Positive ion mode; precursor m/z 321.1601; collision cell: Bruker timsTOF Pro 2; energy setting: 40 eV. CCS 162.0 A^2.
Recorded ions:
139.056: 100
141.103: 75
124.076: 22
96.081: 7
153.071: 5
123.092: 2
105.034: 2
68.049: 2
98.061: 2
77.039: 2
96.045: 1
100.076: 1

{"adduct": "[M+H]+", "formula": "C17H21FN2O3", "groups": "amide, lactam, methoxy, benzene ring, piperidine, aryl fluoride", "smiles": "COc1ccc(CCC(=O)N2CCCC3C(=O)NCC32)cc1F"}
